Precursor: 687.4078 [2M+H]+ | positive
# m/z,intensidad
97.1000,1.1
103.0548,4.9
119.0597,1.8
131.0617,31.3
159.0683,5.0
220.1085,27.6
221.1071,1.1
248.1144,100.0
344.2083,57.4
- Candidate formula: C18H25N5O2
- Can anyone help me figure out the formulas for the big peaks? 344.2083 C18H26N5O2+; 248.1144 C11H14N5O2+; 159.0683 C8H7N4+
- Proposed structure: CC(OC1CCCCCC1)C(=O)NCc1ccc(-c2nnn[nH]2)cc1
- Instrument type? Bruker timsTOF Pro 2
- Energy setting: 20/40/60 eV combined
- Collision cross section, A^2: 268.9
